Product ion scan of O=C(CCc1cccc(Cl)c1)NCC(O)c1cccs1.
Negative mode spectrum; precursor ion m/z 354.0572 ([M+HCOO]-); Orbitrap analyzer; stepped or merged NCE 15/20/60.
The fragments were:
{"msms": [[41.9980, 3, "CNO-"], [44.9979, 100], [82.9954, 4, "C4H3S-"], [165.0103, 4], [224.0482, 62, "C11H11ClNO2-"], [308.0516, 54, "C15H15ClNO2S-"], [354.0573, 2]]}
